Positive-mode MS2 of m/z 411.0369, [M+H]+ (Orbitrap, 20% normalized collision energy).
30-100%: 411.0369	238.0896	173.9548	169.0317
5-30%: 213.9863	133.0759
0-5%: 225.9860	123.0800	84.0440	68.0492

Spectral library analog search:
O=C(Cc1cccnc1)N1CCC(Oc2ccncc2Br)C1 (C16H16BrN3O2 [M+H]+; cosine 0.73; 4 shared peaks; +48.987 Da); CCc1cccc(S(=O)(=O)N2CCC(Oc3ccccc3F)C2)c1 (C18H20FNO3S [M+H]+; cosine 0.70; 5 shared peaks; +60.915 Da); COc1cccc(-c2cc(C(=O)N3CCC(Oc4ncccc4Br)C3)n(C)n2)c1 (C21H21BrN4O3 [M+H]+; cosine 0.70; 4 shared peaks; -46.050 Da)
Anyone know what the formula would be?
C17H19BrN2O3S
Determine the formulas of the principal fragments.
238.0896 C12H16NO2S+; 213.9863 C8H9BrNO+; 173.9548 C5H5BrNO+; 169.0317 C8H9O2S+; 133.0759 C8H9N2+; 68.0492 C4H6N+
Which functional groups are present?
sulfonamide; benzene ring; pyridine; pyrrolidine; aryl bromide
Best-matching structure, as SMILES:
Cc1ccc(S(=O)(=O)N2CCC(Oc3ncccc3Br)C2)cc1C
